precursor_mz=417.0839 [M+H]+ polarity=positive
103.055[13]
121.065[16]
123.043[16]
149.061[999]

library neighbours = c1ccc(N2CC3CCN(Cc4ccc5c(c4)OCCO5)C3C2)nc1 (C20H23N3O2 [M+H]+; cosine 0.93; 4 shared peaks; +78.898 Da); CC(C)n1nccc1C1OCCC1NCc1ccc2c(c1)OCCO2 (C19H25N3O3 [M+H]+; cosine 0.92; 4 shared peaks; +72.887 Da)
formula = C18H16ClF3N2O4
groups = amide; benzene ring; pyridine; trifluoromethyl; aryl chloride
smiles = CN(Cc1ccc2c(c1)OCCO2)C(=O)Cn1cc(C(F)(F)F)cc(Cl)c1=O
instrument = Bruker timsTOF Pro 2
collision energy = 40 eV
ccs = 180.9
